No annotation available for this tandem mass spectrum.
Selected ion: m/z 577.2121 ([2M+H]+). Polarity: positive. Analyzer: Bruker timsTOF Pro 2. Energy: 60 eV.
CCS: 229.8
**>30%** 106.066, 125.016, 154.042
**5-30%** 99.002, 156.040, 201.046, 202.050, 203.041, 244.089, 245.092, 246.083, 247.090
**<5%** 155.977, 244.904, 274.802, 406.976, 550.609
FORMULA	C16H17ClN2O
NAME	2-amino-N-[(2-chlorophenyl)methyl]-N-methyl-2-phenylacetamide
SMILES	c1cccc(Cl)c1CN(C)C(=O)C(N)c1ccccc1
